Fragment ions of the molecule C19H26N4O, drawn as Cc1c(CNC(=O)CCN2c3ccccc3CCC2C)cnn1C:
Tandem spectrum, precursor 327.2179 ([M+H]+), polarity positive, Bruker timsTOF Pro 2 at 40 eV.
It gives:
strong (>30%): 160.1127 [C11H14N+]
medium (5-30%): 109.0766 [C6H9N2+] 118.0660 [C8H8N+] 132.0816 [C9H10N+] 130.0661 [C9H8N+]
weak (<5%): 145.0893 [C10H11N+] 131.0734 [C9H9N+] 91.0548 [C7H7+]
CCS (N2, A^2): 184.7
